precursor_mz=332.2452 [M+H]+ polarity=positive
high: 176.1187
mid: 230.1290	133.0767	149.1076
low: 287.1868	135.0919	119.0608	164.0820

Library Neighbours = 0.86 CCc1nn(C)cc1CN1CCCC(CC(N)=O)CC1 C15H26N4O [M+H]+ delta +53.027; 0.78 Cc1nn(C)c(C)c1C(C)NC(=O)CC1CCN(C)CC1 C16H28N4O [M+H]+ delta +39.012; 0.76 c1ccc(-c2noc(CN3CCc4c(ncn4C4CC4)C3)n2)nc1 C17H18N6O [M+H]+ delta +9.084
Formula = C18H29N5O
Fragments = 287.1868 C16H23N4O+, 230.1290 C13H16N3O+, 176.1187 C10H14N3+, 149.1076 C9H13N2+, 133.0767 C8H9N2+
Name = N-[2-cyclopropyl-2-(dimethylamino)ethyl]-6-(4-methylpiperazin-1-yl)pyridine-2-carboxamide
Smiles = C1CC1C(CNC(=O)c1cccc(N2CCN(C)CC2)n1)N(C)C
Instrument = Bruker timsTOF Pro 2
Collision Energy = 40 eV
Ccs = 189.6
